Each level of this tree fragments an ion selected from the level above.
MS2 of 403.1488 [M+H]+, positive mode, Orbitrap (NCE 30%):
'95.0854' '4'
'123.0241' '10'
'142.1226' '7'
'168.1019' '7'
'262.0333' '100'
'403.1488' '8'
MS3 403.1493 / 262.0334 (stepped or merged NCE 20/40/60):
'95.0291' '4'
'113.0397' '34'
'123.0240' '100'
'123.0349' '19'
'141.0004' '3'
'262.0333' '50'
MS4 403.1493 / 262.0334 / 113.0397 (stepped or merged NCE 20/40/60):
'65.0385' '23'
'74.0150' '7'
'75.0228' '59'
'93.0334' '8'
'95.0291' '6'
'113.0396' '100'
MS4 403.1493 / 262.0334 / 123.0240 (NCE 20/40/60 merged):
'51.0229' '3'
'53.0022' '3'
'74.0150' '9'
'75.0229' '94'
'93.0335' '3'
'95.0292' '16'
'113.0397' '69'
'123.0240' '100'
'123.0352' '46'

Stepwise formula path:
C21H24FN2O3S+, minus C8H15NO gives C13H9FNO2S+, minus C6H5NOS gives C7H4FO+
Q: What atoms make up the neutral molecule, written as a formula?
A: C21H23FN2O3S
Q: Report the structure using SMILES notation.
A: Cc1cc(NC(=O)c2cccc(F)c2)sc1C(=O)N1CC(C2CCOCC2)C1
